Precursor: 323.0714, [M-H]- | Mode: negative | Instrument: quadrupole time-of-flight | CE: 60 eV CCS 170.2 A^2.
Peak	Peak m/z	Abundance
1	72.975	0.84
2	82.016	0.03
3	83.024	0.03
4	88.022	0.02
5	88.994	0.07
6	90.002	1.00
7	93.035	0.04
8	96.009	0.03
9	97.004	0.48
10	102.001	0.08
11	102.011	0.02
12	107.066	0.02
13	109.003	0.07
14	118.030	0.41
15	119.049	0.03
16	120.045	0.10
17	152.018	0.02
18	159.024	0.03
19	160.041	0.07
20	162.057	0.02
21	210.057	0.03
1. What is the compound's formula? C14H16N2O5S
2. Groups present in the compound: carboxylic acid; amide; lactam; methoxy; thioether; benzene ring
3. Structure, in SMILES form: COc1ccc(CNC(=O)CN2CSCC2=O)cc1C(=O)O
